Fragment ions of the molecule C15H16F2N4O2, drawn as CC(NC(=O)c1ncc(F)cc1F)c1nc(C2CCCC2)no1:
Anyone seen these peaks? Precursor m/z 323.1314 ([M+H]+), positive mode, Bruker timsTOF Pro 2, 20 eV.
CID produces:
323.132;22.4,185.053;100.0,165.103;5.9,159.037;2.5,142.010;13.0,111.092;26.4
CCS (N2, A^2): 173.0
